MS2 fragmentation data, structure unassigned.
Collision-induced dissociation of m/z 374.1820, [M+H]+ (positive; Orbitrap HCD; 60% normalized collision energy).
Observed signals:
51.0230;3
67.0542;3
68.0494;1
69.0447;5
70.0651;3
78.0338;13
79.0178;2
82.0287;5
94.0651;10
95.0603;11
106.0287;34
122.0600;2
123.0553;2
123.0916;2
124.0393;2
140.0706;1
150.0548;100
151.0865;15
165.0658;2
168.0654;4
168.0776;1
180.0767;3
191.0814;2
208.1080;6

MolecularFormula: C18H23N5O4. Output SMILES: Cn1c(N2CCC(NCc3cc4c(cn3)OCCO4)C2)cc(=O)n(C)c1=O.
